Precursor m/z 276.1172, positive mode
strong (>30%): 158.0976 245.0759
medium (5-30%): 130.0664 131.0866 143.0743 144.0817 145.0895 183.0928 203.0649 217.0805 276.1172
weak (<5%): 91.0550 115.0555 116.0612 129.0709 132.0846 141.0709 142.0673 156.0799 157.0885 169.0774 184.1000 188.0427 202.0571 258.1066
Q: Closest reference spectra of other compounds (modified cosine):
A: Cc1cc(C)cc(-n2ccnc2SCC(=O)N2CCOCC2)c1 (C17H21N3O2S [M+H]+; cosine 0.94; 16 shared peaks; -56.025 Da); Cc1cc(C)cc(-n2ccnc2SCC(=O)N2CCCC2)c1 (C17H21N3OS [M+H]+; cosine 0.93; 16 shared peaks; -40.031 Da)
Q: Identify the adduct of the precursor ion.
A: [M+H]+
Q: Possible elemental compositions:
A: C14H17N3OS (+2.5 ppm), C8H19F2N3O3S (-5.8 ppm), C7H14FN9S (+8.1 ppm), C16H15F2NO (-8.2 ppm), C15H18NO2P (+8.8 ppm); 26 CHNOPSFCl formulas within 10 ppm
Q: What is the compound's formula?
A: C14H17N3OS
Q: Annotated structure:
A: CNC(=O)CSc1nccn1-c1cc(C)cc(C)c1
Q: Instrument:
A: Bruker timsTOF Pro 2
Q: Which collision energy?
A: stepped 20/40/60 eV
Q: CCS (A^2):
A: 166.1
